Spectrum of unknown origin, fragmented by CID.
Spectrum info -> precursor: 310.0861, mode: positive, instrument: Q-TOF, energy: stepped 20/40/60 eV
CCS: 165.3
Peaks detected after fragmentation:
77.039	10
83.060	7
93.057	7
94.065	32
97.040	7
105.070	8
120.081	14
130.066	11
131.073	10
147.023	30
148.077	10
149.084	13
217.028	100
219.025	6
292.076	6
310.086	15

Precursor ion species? [M+H]+. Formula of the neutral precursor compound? C13H15N3O4S. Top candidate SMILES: Cc1nc(CS(=O)(=O)C(C)C(=O)Nc2ccccc2)no1.
